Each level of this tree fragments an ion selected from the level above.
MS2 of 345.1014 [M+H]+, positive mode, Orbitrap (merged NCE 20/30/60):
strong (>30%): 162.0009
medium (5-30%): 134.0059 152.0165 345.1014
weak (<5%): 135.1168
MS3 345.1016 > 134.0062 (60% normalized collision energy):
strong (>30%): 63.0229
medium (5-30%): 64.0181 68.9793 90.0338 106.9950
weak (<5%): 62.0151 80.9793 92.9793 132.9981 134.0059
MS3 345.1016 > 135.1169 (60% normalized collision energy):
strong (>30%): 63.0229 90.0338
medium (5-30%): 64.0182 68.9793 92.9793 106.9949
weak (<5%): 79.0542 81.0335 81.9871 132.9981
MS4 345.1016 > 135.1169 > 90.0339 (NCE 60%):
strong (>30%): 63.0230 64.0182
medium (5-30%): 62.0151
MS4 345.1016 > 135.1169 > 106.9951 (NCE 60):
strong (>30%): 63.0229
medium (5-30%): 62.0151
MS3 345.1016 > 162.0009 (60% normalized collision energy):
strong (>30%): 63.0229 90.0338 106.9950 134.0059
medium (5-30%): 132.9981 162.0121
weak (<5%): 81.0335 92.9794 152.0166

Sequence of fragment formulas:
C16H17N4O3S+ -(C9H13N3O3)-> C7H4NS+
C16H17N4O3S+ -(C8H13N3O2)-> C8H4NOS+
FORMULA	C16H16N4O3S
SMILES	CN1C(=O)NC2(CCN(C(=O)c3ccc4ncsc4c3)CC2)C1=O
